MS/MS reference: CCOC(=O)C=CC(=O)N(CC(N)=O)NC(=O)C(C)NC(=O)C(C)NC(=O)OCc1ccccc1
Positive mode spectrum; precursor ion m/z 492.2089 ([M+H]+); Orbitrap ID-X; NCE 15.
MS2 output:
{91.0540, 100} (C7H7+);{134.0962, 27} (C9H12N+);{199.0713, 35} (C8H11N2O4+);{206.0812, 20} (C11H12NO3+);{277.1185, 80} (C14H17N2O4+);{303.1457, 15} (C15H19N4O3+);{306.1450, 13} (C15H20N3O4+);{475.1821, 24} (C22H27N4O8+)
